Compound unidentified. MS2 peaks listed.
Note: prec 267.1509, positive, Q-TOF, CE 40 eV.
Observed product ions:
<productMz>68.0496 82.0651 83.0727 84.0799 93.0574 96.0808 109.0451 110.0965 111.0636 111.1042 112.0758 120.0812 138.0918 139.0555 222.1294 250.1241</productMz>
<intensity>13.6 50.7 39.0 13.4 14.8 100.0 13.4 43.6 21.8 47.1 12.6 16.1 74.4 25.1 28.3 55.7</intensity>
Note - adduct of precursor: [M+H]+
State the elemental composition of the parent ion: C14H20FN2O2+
What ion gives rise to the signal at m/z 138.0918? C8H12NO+
Q: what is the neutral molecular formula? C14H19FN2O2
Equivalents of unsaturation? 6
Groups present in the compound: amide, tertiary amine, benzene ring, piperidine, aryl fluoride
Give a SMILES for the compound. NC(=O)C1CCN(CCOc2ccc(F)cc2)CC1
Which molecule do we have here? 1-[2-(4-fluorophenoxy)ethyl]piperidine-4-carboxamide
